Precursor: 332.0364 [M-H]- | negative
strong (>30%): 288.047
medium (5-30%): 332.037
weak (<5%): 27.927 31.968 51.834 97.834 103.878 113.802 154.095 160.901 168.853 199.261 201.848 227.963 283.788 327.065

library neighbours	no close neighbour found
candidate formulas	C13H16ClNO5S (-0.3 ppm), C14H11F4NO2S (-3.0 ppm), C10H14ClF2NO7 (+3.0 ppm), C12H11N7OS2 (-8.9 ppm); 92 CHNOPSFCl formulas within 10 ppm
formula	C13H16ClNO5S
neutral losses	CO2 (carbon dioxide) to 288.047
rdbe	6
smiles	Cc1ccc(Cl)c(S(=O)(=O)N2CCOCC2CC(=O)O)c1
instrument	Bruker timsTOF Pro 2
collision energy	20 eV
ccs	176.0
